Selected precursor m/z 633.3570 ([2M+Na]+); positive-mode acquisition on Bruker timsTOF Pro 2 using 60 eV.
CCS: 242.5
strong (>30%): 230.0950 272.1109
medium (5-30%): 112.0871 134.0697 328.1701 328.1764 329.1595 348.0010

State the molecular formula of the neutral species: C15H23N5O2
Main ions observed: 134.0697 C5H9N3Na+; 112.0871 C5H10N3+
Predicted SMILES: CCc1cc(NC(=O)CCCc2nc(C(C)(C)C)no2)[nH]n1
